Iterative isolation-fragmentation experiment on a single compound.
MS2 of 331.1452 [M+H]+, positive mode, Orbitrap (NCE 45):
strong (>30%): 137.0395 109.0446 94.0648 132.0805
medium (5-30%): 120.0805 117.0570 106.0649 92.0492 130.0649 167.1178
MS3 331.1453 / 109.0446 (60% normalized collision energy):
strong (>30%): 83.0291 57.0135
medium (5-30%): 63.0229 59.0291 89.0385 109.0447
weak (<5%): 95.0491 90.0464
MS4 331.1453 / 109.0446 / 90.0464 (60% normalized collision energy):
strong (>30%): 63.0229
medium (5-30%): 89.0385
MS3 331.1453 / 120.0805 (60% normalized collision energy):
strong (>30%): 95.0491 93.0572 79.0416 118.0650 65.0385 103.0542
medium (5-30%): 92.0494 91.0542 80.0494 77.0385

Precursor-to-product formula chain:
C18H20FN2O3+, minus C11H14N2O3 gives C7H6F+, minus F gives C7H6+
C18H20FN2O3+, minus C10H10FNO3 gives C8H10N+
Molecular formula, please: C18H19FN2O3. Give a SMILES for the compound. O=C(NCC(CO)Cc1cccnc1)C1Cc2cc(F)ccc2O1.
